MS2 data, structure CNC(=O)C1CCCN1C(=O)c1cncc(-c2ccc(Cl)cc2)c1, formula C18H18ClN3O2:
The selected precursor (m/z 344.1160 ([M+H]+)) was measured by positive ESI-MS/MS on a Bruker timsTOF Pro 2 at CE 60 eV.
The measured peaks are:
strong (>30%): 152.0501 [C11H6N+] 153.0579 [C11H7N+] 161.0159 188.0268 [C11H7ClN+]
medium (5-30%): 125.0397 126.0472 162.0132
weak (<5%): 155.0732 [C11H9N+] 180.0562 [C11H6N3+] 216.0213 [C12H7ClNO+]
CCS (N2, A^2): 188.0
